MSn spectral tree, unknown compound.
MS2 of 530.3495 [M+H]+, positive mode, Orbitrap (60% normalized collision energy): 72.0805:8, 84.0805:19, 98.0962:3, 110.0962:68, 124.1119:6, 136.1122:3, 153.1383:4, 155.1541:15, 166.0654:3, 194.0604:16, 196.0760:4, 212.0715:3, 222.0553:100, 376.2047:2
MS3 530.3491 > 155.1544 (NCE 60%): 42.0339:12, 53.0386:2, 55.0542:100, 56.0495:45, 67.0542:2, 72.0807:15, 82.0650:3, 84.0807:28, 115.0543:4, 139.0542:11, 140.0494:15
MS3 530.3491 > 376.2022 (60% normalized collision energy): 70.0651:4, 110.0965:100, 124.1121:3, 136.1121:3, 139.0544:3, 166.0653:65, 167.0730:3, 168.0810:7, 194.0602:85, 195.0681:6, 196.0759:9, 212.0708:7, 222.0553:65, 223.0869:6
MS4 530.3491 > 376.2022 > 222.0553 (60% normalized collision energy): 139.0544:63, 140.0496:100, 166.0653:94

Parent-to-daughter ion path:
C32H44N5O2+ -(C23H25N3O2)-> C9H19N2+
C32H44N5O2+ -(C9H18N2)-> C23H26N3O2+ -(C9H18N2)-> C14H8NO2+
1. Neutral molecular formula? C32H43N5O2
2. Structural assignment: O=C(c1ccc(C(=O)N2CCC(N3CCCC3)CC2)c(Nc2ccccc2)c1)N1CCC(N2CCCC2)CC1
